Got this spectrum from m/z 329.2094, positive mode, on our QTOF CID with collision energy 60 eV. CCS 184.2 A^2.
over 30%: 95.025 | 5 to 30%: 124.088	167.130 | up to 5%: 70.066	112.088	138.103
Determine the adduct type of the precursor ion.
[M+H]+
Neutral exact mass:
328.2012
Loss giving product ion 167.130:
C9H10N2O
What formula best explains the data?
C17H24N6O
Compute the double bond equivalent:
9
Enter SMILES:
CC(C)c1nnc2n1CCN(C(=O)c1ccnn1C1CCCC1)C2
